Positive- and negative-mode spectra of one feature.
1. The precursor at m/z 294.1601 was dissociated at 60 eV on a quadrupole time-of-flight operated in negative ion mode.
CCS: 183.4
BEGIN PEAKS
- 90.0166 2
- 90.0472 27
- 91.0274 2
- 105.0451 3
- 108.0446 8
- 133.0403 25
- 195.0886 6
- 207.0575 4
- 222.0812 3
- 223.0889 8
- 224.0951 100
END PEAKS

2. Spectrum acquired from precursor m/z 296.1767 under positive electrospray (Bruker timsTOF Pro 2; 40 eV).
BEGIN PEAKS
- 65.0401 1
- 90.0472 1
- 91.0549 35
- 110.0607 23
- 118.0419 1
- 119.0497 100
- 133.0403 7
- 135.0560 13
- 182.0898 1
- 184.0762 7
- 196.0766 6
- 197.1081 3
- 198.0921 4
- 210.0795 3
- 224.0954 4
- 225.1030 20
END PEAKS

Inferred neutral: 295.1674 from 294.1601 as [M-H]-; 295.1694 from 296.1767 as [M+H]+
{"formula": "C18H21N3O", "fragments": "from the [M-H]- precursor, 224.0951 C14H12N2O-, 223.0889 C14H11N2O-, 207.0575 C13H7N2O-, 133.0403 C7H5N2O-, 90.0472 C7H6-", "smiles": "Cc1cc(NC(=O)c2cccc(CN3CCCC3)c2)ccn1", "name": "N-(2-methylpyridin-4-yl)-3-[(pyrrolidin-1-yl)methyl]benzamide"}
